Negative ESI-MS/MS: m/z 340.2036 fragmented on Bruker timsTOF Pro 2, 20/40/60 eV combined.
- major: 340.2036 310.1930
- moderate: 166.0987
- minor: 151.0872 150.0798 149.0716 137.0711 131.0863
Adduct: [M-H]-
Candidate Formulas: C20H27N3O2 (+1.6 ppm), C19H32ClNO2 (-3.8 ppm), C15H33FNO4P (-6.6 ppm); 28 CHNOPSFCl formulas within 10 ppm
Formula: C20H27N3O2
Fragments: 310.1930 C19H24N3O-, 166.0987 C8H12N3O-, 150.0798 C8H10N2O-
Name: 5-{[3-(hydroxymethyl)-3-phenylpiperidin-1-yl]methyl}-N,N-dimethyl-1H-pyrrole-2-carboxamide
Smiles: C1CCC(CO)(c2ccccc2)CN1Cc1ccc(C(=O)N(C)C)[nH]1
